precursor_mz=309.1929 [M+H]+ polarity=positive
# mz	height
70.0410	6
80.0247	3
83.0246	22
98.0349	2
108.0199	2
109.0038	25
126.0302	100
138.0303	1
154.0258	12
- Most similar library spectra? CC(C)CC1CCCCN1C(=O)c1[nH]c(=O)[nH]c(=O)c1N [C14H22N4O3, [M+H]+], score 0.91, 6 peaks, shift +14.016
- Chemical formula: C15H24N4O3
- Fragmentation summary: 154.0258 C5H4N3O3+, 126.0302 C4H4N3O2+, 109.0038 C4HN2O2+, 83.0246 C3H3N2O+, 80.0247 C3H2N3+
- RDBE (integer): 6
- Annotated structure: [nH]1c(C(=O)N2CCCCCC2CC(C)C)c(N)c(=O)[nH]c1=O
- Which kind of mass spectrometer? Bruker timsTOF Pro 2
- Energy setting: 60 eV
- Collision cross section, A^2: 172.0
